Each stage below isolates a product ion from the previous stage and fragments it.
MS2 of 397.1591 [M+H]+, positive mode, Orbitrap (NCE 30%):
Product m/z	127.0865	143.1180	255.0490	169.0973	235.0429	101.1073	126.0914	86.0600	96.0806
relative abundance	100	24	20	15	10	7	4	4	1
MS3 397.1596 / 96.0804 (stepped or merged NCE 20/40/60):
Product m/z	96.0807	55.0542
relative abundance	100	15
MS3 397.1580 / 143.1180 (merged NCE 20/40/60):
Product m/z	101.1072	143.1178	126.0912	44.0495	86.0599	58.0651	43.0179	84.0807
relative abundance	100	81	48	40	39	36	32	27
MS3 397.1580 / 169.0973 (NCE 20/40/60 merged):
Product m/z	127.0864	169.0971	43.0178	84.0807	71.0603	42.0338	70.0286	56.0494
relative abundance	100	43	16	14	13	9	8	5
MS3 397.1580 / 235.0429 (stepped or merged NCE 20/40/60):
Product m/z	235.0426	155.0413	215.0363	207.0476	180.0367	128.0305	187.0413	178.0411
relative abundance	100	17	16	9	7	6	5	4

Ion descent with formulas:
C17H20F3N6O2+, minus C11H10F3N5O2 gives C6H10N+
C17H20F3N6O2+, minus C10H5F3N4O gives C7H15N2O+
C17H20F3N6O2+, minus C9H7F3N4 gives C8H13N2O2+
C17H20F3N6O2+, minus C7H15FN2O gives C10H5F2N4O+
FORMULA	C17H19F3N6O2
SMILES	CC(=O)N1CCN(C(=O)Nc2ccn(-c3ncccc3C(F)(F)F)n2)C(C)C1
